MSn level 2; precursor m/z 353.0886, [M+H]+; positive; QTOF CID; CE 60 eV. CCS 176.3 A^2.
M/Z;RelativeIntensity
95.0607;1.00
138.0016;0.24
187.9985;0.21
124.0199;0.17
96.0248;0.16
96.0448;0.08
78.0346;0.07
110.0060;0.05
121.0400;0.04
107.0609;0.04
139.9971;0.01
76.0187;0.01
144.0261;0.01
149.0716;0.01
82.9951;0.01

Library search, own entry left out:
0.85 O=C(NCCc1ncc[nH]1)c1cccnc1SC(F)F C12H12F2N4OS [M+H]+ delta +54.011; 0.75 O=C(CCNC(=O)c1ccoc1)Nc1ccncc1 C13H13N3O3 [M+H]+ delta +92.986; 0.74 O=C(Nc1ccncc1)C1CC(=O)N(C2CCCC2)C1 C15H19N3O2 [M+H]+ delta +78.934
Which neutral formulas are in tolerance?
C15H14F2N4O2S (+2.2 ppm), C9H17Cl2F3N6O (+5.7 ppm), C15H11F3N4O3 (+8.5 ppm), C14H13F5N2O3 (-9.4 ppm); 127 CHNOPSFCl formulas within 10 ppm
Which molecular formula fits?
C15H14F2N4O2S
List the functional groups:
amide, thioether, pyridine
Structure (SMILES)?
O=C(CCNC(=O)c1cccnc1SC(F)F)Nc1ccncc1
